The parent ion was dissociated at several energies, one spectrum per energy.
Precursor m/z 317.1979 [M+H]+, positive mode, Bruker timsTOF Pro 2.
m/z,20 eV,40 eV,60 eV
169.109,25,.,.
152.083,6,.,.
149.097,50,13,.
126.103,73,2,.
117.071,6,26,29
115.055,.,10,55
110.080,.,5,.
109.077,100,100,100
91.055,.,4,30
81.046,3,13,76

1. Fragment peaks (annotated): 169.109 C7H13N4O+; 149.097 C10H13O+; 126.103 C6H12N3+; 117.071 C9H9+; 115.055 C9H7+; 109.077 C6H9N2+; 81.046 C4H5N2+
2. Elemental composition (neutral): C17H24N4O2
3. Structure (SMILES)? CCn1ccc(CNC(=O)NC(C)(COC)c2ccccc2)n1
